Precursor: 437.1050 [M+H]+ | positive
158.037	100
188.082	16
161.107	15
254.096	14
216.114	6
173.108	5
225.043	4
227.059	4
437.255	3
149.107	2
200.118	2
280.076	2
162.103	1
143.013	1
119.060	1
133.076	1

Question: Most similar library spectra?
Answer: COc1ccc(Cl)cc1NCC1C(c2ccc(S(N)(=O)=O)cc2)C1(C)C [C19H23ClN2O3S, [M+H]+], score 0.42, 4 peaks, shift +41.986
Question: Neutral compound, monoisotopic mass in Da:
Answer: 436.0972
Question: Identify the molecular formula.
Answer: C19H21ClN4O4S
Question: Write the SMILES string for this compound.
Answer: COc1ccc(Cl)cc1NC(=O)NCCN1c2ccccc2N(C2CC2)S1(=O)=O
Question: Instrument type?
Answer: Orbitrap ID-X
Question: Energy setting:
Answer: 20% (normalized)
